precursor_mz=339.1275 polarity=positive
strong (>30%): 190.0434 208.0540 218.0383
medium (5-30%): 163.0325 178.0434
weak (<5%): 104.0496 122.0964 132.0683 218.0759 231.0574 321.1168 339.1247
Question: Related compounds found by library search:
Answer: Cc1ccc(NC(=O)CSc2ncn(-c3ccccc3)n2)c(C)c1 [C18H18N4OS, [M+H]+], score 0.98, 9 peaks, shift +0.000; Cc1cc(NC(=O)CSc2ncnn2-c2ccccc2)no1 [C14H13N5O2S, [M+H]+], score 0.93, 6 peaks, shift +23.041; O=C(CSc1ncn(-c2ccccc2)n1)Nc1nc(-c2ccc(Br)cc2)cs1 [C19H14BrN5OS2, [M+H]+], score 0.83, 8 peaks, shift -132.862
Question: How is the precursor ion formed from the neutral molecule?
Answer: [M+H]+
Question: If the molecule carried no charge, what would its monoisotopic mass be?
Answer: 338.1201
Question: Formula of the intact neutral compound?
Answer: C18H18N4OS
Question: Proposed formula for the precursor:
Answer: C18H19N4OS+
Question: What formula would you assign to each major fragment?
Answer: 321.1168 C18H17N4S+, 218.0383 C10H8N3OS+, 190.0434 C9H8N3S+, 178.0434 C8H8N3S+
Question: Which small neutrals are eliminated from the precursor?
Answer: H2O (water) to 321.1168
Question: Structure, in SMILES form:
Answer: CCc1cccc(NC(=O)CSc2ncnn2-c2ccccc2)c1
Question: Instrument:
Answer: Orbitrap ID-X
Question: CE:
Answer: 30% (normalized)
